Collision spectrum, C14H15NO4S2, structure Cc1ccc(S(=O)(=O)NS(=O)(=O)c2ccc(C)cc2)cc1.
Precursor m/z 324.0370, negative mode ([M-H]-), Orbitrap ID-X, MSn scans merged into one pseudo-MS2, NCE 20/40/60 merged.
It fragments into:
m/z (Th)     Abund        ion
======================================
324.037      28           C14H14NO4S2-
170.028      95           C7H8NO2S-
107.050      100
106.066      59
106.043      7
105.058      47
104.051      9
103.043      2
92.027       8
79.981       25           H2NO2S-
78.973       36           HNO2S-
77.965       6            NO2S-
77.040       2            C6H5-
63.962       16           O2S-
61.970       22           NOS-
